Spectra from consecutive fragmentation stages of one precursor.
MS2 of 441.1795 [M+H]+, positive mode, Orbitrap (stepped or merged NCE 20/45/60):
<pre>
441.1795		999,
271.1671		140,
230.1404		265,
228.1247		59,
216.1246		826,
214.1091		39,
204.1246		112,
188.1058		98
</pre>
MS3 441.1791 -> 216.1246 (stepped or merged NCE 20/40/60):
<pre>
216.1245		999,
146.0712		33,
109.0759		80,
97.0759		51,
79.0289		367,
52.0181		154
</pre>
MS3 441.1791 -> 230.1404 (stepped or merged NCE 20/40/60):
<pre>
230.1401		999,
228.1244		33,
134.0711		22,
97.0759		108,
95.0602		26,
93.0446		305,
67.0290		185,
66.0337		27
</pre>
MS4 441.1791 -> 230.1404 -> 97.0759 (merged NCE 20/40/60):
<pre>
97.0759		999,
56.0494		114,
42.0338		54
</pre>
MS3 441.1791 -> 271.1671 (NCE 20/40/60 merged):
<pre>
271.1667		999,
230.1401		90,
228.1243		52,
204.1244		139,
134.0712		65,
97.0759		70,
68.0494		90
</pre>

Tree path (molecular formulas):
C22H26ClN6O2+ -(C11H12ClNO2)-> C11H14N5+
C22H26ClN6O2+ -(C10H10ClNO2)-> C12H16N5+ -(C7H7N3)-> C5H9N2+
C22H26ClN6O2+ -(C8H7ClO2)-> C14H19N6+
From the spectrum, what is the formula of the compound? C22H25ClN6O2
Tentative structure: Cc1cc(C)n(-c2cc(N3CCN(C(=O)COc4ccc(Cl)cc4)CC3)nc(C)n2)n1
